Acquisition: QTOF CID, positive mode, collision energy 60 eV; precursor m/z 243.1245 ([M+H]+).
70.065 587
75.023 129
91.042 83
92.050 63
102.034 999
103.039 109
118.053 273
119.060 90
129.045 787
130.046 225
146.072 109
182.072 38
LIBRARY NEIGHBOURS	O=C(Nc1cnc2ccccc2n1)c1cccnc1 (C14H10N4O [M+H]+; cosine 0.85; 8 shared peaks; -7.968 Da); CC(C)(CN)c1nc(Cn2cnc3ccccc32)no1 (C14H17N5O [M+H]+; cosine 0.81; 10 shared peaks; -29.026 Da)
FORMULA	C13H14N4O
FRAGMENTS	182.072 C11H8N3+, 146.072 C8H8N3+, 129.045 C8H5N2+, 70.065 C4H8N+
RDBE	9
SMILES	O=C1NCCCC1Nc1cnc2ccccc2n1
